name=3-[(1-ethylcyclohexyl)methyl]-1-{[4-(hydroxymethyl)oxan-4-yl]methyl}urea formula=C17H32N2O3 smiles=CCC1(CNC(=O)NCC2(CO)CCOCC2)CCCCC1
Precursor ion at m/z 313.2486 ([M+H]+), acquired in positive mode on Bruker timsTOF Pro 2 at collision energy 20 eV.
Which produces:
(128.107) 6;
(129.091) 14;
(142.159) 17;
(146.118) 100;
(295.238) 8;
(313.249) 73
